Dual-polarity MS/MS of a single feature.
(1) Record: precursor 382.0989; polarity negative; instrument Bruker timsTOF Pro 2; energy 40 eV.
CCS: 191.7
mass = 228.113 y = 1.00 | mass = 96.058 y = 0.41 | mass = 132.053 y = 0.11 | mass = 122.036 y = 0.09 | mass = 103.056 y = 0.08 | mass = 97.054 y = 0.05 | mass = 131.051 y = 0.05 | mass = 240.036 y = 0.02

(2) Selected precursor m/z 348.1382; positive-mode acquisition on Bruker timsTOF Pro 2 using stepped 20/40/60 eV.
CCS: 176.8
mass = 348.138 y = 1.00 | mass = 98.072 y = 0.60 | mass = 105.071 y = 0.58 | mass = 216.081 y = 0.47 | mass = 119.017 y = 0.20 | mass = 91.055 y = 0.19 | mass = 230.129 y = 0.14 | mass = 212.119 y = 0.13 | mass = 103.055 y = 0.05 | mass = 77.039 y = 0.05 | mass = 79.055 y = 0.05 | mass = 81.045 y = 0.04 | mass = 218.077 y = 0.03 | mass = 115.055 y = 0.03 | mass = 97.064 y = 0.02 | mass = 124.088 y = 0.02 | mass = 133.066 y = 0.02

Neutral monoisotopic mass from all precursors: 347.1295 from 382.0989 as [M+Cl]-; 347.1309 from 348.1382 as [M+H]+.
Neutral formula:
C17H21N3O3S
Fragment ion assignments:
from the [M+H]+ precursor, 230.129 C13H16N3O+, 119.017 C4H7O2S+, 105.071 C8H9+, 98.072 C4H8N3+, 91.055 C7H7+
What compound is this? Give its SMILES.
Cc1cc(NC(=O)CCc2ccccc2)n(C2CCS(=O)(=O)C2)n1
